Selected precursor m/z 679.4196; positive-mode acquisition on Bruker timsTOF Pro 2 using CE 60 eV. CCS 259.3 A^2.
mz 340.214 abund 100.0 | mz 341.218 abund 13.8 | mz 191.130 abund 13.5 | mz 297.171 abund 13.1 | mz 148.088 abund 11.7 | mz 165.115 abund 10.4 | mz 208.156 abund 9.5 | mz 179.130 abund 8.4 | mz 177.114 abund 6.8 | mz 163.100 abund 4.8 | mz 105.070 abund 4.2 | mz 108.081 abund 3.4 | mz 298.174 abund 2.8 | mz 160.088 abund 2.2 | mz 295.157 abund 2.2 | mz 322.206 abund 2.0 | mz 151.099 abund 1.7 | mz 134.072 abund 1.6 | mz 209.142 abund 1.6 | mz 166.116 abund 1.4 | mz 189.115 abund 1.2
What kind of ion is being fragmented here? [2M+H]+. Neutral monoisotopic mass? 339.2059. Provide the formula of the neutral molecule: C19H25N5O. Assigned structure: Cc1nnc(C2CN(C)CC23CN(C(=O)Cc2ccccc2C)C3)[nH]1.
